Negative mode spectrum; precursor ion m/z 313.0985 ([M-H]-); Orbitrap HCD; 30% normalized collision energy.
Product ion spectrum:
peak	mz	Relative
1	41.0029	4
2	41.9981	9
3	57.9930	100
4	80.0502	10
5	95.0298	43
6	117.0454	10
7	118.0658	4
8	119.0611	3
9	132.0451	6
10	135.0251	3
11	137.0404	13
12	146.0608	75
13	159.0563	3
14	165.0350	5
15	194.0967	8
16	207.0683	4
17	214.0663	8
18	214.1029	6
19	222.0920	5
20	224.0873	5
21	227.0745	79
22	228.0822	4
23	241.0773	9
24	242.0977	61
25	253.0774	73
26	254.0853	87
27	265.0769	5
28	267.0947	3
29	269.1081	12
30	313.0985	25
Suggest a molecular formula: C17H15FN2O3
What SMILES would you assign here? Cn1cc(C=CC(=O)c2cccc(F)c2)cc1C=CC(=O)NO
